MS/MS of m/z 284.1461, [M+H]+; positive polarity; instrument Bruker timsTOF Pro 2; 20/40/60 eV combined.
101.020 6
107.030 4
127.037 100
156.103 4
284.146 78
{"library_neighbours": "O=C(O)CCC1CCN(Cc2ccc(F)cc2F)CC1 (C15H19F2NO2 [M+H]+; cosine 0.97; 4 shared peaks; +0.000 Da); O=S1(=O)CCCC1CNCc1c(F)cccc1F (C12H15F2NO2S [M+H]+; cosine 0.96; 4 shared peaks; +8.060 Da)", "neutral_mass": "283.1384", "formula": "C15H19F2NO2", "fragments": "156.103 C8H14NO2+; 127.037 C7H5F2+", "smiles": "O=C(O)CC1CCCN(Cc2ccc(F)cc2F)CC1"}
